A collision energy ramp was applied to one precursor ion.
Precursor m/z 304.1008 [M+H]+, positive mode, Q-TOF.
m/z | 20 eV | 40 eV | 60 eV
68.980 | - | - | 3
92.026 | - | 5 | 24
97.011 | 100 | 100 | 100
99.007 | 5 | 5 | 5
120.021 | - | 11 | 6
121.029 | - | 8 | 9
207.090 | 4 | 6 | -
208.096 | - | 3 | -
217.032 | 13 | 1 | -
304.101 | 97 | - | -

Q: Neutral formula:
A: C16H17NO3S
Q: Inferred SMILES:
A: c1(C(=O)N2CCC(O)C2)cccc(OCc2cccs2)c1
